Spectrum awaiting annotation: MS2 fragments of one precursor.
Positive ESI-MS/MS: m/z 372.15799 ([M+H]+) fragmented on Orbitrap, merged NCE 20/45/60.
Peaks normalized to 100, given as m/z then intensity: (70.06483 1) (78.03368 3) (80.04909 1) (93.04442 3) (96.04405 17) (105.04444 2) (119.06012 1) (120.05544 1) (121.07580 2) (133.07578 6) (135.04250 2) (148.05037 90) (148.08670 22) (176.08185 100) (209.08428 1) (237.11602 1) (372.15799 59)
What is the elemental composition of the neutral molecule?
C19H22ClN5O
SMILES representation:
O=c1n(CCCN2CCN(c3cccc(Cl)c3)CC2)nc2ccccn12
Can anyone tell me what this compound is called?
trazodone
